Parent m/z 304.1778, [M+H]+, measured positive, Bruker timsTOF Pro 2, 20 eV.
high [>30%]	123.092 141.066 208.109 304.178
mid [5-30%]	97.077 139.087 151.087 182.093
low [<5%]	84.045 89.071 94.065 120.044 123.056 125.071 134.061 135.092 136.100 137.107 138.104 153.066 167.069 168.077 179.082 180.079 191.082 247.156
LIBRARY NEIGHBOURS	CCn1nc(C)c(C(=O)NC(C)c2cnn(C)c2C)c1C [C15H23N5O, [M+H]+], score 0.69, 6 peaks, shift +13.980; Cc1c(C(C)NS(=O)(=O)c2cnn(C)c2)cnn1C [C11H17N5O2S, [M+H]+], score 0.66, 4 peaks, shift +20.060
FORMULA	C15H21N5O2
FRAGMENTS	208.109 C10H14N3O2+; 182.093 C8H12N3O2+; 141.066 C6H9N2O2+; 123.092 C7H11N2+; 97.077 C5H9N2+
SMILES	Cc1cc(C)n(C2CN(Cc3cc(=O)n(C)c(=O)n3C)C2)n1
